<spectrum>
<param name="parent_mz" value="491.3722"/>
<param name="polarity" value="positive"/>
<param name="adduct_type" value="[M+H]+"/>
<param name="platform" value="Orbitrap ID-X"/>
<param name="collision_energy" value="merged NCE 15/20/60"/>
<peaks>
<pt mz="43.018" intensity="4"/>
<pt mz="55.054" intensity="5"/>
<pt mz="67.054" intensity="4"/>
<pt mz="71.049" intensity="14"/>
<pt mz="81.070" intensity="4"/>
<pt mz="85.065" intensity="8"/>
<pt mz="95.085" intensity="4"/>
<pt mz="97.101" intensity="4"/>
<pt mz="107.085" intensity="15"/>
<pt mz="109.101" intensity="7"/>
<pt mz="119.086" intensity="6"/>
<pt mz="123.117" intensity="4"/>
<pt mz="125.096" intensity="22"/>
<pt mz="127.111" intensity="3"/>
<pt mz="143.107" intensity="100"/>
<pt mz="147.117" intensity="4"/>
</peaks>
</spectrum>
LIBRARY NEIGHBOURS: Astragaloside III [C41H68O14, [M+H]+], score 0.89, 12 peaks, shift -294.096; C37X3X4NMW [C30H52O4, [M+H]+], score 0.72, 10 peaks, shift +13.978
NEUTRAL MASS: 490.3658
FORMULA: C30H50O5
GROUPS: alcohol, steroid-type tetracycle
SMILES: CC(C)(O)C1CCC(C)(C2C(O)CC3(C)C4CC(O)C5C(C)(C)C(O)CCC56CC46CCC23C)O1
NAME: Cycloastragenol
REPORTED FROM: Astragalus dissectus, Astragalus mongholicus, Astragalus membranaceus, Astragalus pterocephalus and others
